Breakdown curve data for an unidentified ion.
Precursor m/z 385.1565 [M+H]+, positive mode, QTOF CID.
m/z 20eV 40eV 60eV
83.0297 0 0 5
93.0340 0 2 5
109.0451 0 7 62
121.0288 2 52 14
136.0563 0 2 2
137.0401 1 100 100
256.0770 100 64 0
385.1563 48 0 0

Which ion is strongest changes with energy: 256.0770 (C15H11FNO2+) at the low end, 137.0401 (C8H6FO+) at the high end.
Question: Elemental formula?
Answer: C21H21FN2O4
Question: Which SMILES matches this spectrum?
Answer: Cc1cc(F)cc(C(=O)Nc2ccc(C(=O)N3CCC(C(=O)O)CC3)cc2)c1
